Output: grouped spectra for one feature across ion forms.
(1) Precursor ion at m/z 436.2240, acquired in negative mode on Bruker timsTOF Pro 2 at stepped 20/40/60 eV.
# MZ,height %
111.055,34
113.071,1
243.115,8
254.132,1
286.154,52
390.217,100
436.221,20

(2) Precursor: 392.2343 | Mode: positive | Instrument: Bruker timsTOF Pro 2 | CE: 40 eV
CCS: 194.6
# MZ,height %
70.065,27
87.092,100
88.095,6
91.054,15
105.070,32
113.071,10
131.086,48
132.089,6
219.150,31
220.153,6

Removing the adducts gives 391.2258 from 436.2240 as [M+HCOO]-; 391.2270 from 392.2343 as [M+H]+.
FORMULA: C24H29N3O2
FRAGMENTS: from the [M+H]+ precursor, 219.150 C13H19N2O+; 131.086 C10H11+; 105.070 C8H9+; 87.092 C4H11N2+; 70.065 C4H8N+
NAME: rac-3-[(1R,2R)-2-phenylcyclobutyl]-1-[1-(3-phenylpropanoyl)pyrrolidin-3-yl]urea
SMILES: O=C(NC1CCN(C(=O)CCc2ccccc2)C1)NC1CCC1c1ccccc1
